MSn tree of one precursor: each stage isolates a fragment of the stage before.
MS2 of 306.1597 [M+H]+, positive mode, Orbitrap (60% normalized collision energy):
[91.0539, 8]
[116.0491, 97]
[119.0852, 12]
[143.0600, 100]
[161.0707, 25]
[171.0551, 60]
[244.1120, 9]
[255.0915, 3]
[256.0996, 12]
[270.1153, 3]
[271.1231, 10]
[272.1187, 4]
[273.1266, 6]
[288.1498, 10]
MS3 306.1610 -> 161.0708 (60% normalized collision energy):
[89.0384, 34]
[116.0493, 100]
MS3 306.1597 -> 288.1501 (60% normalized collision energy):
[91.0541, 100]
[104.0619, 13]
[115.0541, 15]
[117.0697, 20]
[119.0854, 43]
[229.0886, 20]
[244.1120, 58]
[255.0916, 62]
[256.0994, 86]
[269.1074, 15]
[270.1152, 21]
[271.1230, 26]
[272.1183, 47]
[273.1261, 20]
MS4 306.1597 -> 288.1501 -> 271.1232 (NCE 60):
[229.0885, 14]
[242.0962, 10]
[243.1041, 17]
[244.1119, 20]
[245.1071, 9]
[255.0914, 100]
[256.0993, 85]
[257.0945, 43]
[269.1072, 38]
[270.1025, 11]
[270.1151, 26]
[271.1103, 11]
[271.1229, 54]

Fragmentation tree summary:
C19H20N3O+ -(H2O)-> C19H18N3+ -(H3N)-> C19H15N2+
Molecular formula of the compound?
C19H19N3O
2D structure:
c1(C)cc(C)c(NC(=O)c2cc3ccccc3nc2N)c(C)c1
